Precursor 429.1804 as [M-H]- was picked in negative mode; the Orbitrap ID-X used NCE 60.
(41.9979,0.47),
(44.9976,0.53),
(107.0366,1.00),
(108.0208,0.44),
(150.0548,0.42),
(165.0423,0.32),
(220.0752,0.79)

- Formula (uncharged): C26H26N2O4
- Annotated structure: C(Oc1ccc(OC)cc1)C(=O)NCC(c1ccc(OC)cc1)c1c[nH]c2ccccc12
